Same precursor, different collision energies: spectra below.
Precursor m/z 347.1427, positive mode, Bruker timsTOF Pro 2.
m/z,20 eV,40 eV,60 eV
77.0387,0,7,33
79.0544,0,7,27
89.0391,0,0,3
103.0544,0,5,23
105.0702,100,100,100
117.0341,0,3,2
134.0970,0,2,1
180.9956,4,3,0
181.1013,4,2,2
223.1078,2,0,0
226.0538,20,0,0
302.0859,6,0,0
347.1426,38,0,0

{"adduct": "[M+H]+", "formula": "C18H22N2O3S", "smiles": "C(C)NS(=O)(=O)c1ccc(CC(=O)NCc2cccc(C)c2)cc1"}
